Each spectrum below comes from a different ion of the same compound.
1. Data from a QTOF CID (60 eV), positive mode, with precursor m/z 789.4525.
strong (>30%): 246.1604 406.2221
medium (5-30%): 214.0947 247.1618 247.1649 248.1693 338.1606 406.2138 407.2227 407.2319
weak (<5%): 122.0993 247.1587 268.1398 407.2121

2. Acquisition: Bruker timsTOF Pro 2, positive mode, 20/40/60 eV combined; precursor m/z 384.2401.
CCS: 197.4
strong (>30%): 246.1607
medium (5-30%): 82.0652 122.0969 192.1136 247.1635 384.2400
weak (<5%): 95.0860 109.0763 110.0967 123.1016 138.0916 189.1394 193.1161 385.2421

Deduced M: 383.2316 from 789.4525 as [2M+Na]+; 383.2328 from 384.2401 as [M+H]+.
Formula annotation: C21H29N5O2
Major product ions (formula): from the [M+H]+ precursor, 246.1607 C14H20N3O+; 192.1136 C10H14N3O+; 122.0969 C8H12N+; 110.0967 C7H12N+; 109.0763 C6H9N2+
Any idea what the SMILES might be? C1CCC(c2noc(CN3CC4CCCC4(c4nc(CC5CC5)no4)C3)n2)C1
